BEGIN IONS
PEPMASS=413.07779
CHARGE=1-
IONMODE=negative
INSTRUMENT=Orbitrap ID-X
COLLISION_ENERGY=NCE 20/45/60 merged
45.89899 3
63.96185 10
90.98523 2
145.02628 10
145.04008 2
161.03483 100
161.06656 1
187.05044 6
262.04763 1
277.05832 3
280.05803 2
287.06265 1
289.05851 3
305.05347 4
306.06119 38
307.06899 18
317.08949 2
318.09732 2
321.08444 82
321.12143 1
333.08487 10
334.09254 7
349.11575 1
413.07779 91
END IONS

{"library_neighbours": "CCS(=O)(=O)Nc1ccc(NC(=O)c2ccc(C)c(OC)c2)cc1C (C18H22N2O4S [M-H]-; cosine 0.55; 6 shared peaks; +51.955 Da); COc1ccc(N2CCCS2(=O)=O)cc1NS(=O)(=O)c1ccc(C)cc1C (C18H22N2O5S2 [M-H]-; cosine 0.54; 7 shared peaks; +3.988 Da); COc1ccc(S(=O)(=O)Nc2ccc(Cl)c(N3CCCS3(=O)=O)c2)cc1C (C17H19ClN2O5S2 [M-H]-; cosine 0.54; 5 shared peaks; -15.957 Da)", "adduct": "[M-H]-", "candidate_formulas": "C17H15N6O5P (+2.2 ppm), C18H17F3N2O4S (-2.5 ppm), C14H13F3N8O2S (+4.0 ppm); 135 CHNOPSFCl formulas within 5 ppm", "formula": "C18H17F3N2O4S", "groups": "amide, methoxy, aniline nitrogen, sulfonamide, benzene ring, trifluoromethyl", "smiles": "COc1ccc(N2CCCS2(=O)=O)cc1NC(=O)c1cccc(C(F)(F)F)c1"}
